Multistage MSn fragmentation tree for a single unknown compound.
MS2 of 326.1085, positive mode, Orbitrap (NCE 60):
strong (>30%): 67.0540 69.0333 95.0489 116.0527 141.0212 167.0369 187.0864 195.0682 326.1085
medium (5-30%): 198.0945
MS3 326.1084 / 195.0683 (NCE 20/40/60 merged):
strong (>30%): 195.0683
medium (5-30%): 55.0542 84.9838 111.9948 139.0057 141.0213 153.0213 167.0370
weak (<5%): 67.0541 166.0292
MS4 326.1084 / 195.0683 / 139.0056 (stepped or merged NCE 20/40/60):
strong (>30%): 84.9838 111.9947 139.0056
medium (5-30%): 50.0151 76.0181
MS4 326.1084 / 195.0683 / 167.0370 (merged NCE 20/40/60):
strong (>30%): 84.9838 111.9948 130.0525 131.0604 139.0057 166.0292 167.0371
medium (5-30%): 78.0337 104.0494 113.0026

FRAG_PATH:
C15H21ClN3OS+, minus C5H9NOS gives C10H12ClN2+, minus C4H8 gives C6H4ClN2+
C15H21ClN3OS+, minus C5H9NOS gives C10H12ClN2+, minus C2H4 gives C8H8ClN2+
What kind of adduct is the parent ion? [M+H]+. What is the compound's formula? C15H20ClN3OS. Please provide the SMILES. C1CC(C(=O)N2CCSCC2)CN(c2ccncc2Cl)C1. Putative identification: 4-[1-(3-chloropyridin-4-yl)piperidine-3-carbonyl]thiomorpholine.
